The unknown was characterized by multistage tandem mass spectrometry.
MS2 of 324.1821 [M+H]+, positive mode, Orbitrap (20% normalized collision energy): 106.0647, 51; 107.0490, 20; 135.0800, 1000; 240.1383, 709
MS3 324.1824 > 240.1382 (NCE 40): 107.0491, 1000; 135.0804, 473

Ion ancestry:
C18H22N5O+ -(C2H4N4)-> C16H18NO+
formula	C18H21N5O
name	N-{4-[(4-ethoxybenzyl)amino]benzyl}-1H-1,2,4-triazol-5-amine
smiles	CCOc1ccc(CNc2ccc(CNc3ncn[nH]3)cc2)cc1
